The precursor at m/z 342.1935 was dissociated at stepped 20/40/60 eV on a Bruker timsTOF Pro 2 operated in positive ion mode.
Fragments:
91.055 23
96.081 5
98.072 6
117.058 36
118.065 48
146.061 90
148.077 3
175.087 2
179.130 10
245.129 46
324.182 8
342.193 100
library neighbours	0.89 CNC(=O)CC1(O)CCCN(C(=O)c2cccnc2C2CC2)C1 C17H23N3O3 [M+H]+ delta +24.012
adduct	[M+H]+
formula	C18H23N5O2
fragments	245.129 C14H17N2O2+, 179.130 C9H15N4+, 146.061 C9H8NO+, 118.065 C8H8N+, 117.058 C8H7N+
smiles	Cn1cnnc1CC1(O)CCCN(C(=O)c2cccnc2C2CC2)C1
